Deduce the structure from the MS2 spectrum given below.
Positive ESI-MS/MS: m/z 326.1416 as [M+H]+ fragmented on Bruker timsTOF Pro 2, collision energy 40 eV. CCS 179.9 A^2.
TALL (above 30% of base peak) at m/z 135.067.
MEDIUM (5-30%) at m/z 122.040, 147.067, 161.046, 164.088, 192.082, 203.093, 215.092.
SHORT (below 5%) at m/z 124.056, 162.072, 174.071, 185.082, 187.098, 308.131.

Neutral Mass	325.1339
Fragments	215.092 C11H11N4O+, 192.082 C11H11FNO+, 164.088 C10H11FN+, 147.067 C7H7N4+, 135.067 C6H7N4+
Formula	C17H16FN5O
Smiles	O=C(Nc1nc2cnccc2[nH]1)C1CCN(c2ccccc2F)C1
